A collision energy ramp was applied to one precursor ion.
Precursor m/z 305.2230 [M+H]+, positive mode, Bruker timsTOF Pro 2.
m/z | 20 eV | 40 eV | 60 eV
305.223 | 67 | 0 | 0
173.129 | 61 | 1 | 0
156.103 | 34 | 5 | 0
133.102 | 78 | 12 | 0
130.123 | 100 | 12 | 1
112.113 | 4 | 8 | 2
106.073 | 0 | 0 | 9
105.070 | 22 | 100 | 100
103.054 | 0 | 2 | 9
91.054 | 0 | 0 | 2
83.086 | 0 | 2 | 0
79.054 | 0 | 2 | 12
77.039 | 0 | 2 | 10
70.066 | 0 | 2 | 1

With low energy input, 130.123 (C7H16NO+) is the prominent product ion; with high energy input, 105.070 (C8H9+) is.
What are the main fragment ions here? 173.129 C8H17N2O2+, 156.103 C8H14NO2+, 133.102 C10H13+, 130.123 C7H16NO+, 105.070 C8H9+, 79.054 C6H7+, 77.039 C6H5+. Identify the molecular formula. C18H28N2O2. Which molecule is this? 4-(hydroxymethyl)-4-methyl-N-[1-(4-methylphenyl)propyl]piperidine-1-carboxamide. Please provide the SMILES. CCC(NC(=O)N1CCC(C)(CO)CC1)c1ccc(C)cc1.
